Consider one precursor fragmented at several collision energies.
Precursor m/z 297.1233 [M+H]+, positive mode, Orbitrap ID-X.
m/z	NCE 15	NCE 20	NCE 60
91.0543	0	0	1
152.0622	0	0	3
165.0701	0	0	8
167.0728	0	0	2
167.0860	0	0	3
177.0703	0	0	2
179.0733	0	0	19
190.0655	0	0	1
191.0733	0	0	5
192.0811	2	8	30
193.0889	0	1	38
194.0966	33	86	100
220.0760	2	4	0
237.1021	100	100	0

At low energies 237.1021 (C15H13N2O+) dominates the spectrum; 194.0966 (C14H12N+) does so at high energies.
fragments: 237.1021 C15H13N2O+; 194.0966 C14H12N+; 193.0889 C14H11N+; 192.0811 C14H10N+; 179.0733 C13H9N+
formula: C17H16N2O3
smiles: CC(=O)OC1Cc2ccccc2N(C(N)=O)c2ccccc21
name: Eslicarbazepine acetate
